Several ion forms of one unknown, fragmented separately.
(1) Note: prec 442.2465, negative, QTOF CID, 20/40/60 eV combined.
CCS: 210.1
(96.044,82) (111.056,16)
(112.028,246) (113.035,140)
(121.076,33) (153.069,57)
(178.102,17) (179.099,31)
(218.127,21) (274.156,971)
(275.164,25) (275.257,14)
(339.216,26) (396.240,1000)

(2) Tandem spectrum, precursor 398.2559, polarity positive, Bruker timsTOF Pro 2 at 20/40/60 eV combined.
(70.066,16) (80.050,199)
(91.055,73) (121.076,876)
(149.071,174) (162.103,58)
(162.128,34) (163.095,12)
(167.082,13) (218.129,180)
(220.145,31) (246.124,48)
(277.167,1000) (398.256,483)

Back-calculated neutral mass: 397.2483 from 442.2465 as [M+HCOO]-; 397.2486 from 398.2559 as [M+H]+.
1. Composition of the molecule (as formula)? C22H31N5O2
2. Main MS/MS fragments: from the [M+HCOO]- precursor, 396.240 C22H30N5O2-; 274.156 C15H20N3O2-; 153.069 C7H9N2O2-; 121.076 C7H9N2-; 113.035 C4H5N2O2-
3. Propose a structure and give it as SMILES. CNC(=O)CN(CC(C)N(C)Cc1ccccc1)C(=O)c1nc(C)c(C)nc1C
4. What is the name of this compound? 2-(N-{2-[benzyl(methyl)amino]propyl}-1-(3,5,6-trimethylpyrazin-2-yl)formamido)-N-methylacetamide
